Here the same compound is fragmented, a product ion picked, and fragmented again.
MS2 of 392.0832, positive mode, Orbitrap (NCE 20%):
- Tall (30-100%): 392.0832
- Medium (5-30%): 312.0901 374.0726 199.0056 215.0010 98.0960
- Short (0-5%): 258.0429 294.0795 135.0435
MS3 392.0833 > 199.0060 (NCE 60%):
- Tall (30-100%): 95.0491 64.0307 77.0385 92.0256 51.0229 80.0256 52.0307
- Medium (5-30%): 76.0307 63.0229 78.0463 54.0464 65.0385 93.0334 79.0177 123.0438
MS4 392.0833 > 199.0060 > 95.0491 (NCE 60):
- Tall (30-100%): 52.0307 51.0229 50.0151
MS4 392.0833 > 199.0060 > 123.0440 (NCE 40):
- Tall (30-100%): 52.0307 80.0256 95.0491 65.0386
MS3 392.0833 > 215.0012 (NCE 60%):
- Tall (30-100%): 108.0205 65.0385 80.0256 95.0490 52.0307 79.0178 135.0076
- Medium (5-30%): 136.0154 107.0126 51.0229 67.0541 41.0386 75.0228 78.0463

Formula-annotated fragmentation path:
C15H22NO7S2+ -(C7H15NO3S)-> C8H7O4S+ -(C2O3S)-> C6H7O+
C15H22NO7S2+ -(C7H15NO3S)-> C8H7O4S+ -(CO2S)-> C7H7O2+
C15H22NO7S2+ -(C7H15NO2S)-> C8H7O5S+
ADDUCT: [M+H]+
FORMULA: C15H21NO7S2
SMILES: CS(=O)(=O)C1CCCN(S(=O)(=O)c2ccc(OC)c(C(=O)O)c2)CC1
